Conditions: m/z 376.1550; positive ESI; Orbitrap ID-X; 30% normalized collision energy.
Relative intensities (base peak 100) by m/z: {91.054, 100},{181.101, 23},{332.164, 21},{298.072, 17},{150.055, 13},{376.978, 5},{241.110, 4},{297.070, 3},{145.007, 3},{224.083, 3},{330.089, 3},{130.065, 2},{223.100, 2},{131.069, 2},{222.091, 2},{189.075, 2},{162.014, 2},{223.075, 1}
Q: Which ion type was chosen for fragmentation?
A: [M+H-H2O]+
Q: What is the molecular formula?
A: C23H23NO5
Q: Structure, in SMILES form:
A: NC(C(=O)O)C(O)c1ccc(OCc2ccccc2)c(OCc2ccccc2)c1
